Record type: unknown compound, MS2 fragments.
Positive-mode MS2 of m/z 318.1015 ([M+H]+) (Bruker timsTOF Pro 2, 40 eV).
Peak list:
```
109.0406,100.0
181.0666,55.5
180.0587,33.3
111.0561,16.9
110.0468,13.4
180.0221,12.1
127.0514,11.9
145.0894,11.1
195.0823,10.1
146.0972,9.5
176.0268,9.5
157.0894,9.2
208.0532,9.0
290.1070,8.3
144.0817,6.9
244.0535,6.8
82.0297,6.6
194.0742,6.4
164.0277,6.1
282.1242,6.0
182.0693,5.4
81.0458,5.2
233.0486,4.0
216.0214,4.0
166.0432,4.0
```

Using [M+H]+, the arithmetic 318.1015 - 1.0073 gives 317.0942 Da for M.
Even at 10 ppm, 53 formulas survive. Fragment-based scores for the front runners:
C11H13F2N5O4 +2.1 ppm, 94%
C16H16ClN3O2 +3.5 ppm, 96%
C15H16N3O3P +4.1 ppm, 95%
C14H12FN5O3 +5.7 ppm, 98%
C16H16ClN3O2 and C14H12FN5O3 explain the fragments about equally well. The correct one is C16H16ClN3O2 (+3.5 ppm, RDBE 10).
Assign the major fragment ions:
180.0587 C10H11ClN+, loss of C6H6N2O2
180.0221 C9H7ClNO+, loss of C7H10N2O
146.0972 C10H12N+, loss of C6H5ClN2O2
145.0894 C10H11N+, loss of C6H6ClN2O2
111.0561 C5H7N2O+, loss of C11H10ClNO
Observed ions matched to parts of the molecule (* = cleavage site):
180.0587 *N1CCCc2ccc(Cl)c(C)c21
146.0972 *c1ccc2c(c1C)N(*)CCC2
145.0894 *c1ccc2c(c1C)N(*)CCC2
111.0561 *c1ccnc(OC)n1
Assigned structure COc1nccc(C(=O)N2CCCc3ccc(Cl)c(C)c32)n1; molecular formula C16H16ClN3O2.
